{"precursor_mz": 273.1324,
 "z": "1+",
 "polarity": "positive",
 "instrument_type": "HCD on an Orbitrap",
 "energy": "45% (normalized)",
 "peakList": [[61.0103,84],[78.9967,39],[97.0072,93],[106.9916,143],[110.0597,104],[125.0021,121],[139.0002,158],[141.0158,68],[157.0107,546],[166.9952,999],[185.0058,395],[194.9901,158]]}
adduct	[M+Na]+
candidate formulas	C12H18N4O2 (+0.8 ppm), C12H26OS2 (+2.7 ppm), C9H19FN4O3 (-3.8 ppm), C7H19ClN8 (+4.2 ppm)
formula	C12H18N4O2
fragments	141.0158 C5H2N4Na+, 110.0597 C6H8NO+
groups	lactam; piperidine
smiles	Cc1nnc(N2CCCC(N3CCCC3=O)C2)o1
